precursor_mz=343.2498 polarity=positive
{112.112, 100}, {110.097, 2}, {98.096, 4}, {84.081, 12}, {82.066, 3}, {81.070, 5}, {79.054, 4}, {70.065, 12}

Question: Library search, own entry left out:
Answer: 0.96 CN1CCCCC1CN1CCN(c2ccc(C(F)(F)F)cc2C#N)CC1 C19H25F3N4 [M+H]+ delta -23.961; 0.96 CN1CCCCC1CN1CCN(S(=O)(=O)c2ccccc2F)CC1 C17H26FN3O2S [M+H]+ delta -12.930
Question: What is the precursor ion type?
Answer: [M+H]+
Question: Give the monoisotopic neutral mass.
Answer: 342.2420
Question: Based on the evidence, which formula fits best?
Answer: C20H30N4O
Question: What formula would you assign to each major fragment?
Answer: 112.112 C7H14N+, 98.096 C6H12N+, 84.081 C5H10N+, 81.070 C6H9+, 70.065 C4H8N+
Question: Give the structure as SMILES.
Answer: c1(OCCN2CCN(CC3CCCCN3C)CC2)cccc(C#N)c1
Question: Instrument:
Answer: Bruker timsTOF Pro 2
Question: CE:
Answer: 60 eV
Question: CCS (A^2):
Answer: 179.7
